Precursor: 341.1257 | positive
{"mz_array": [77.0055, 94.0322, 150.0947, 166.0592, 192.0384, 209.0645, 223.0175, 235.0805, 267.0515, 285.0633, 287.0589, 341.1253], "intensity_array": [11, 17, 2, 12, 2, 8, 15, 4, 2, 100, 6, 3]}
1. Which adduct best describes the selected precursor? [M+H]+
2. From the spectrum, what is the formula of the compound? C12H19F3N4O2S
3. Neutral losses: C4H8 (butene) to 285.0633
4. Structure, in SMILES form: CC(C)(C)S(=O)CCNC(=O)Nc1cnn(CC(F)(F)F)c1
5. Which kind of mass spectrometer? Bruker timsTOF Pro 2
6. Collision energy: 20 eV
7. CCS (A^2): 176.3
